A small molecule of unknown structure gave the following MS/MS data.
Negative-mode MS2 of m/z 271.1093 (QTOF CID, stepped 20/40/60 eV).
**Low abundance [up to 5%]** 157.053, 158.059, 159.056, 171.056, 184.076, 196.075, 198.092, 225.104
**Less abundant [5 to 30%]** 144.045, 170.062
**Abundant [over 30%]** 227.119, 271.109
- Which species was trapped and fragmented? [M-H]-
- Monoisotopic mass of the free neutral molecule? 272.1161
- Give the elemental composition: C15H16N2O3
- Annotated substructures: carboxylic acid; phenol; aniline nitrogen; benzene ring; pyridine; piperidine
- Identify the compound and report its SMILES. O=C(O)C1CCN(c2ccc3cccc(O)c3n2)CC1
